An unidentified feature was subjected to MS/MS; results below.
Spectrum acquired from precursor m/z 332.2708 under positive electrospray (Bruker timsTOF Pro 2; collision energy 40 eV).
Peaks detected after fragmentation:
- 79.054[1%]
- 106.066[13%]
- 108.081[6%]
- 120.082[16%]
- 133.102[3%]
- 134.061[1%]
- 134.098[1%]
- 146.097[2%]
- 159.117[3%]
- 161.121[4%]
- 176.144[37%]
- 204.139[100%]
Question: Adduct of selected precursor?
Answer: [M+H]+
Question: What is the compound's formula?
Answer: C20H33N3O
Question: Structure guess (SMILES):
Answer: Cc1c(NCC(C)(C)C)cccc1C(=O)N1CCC(CN(C)C)C1
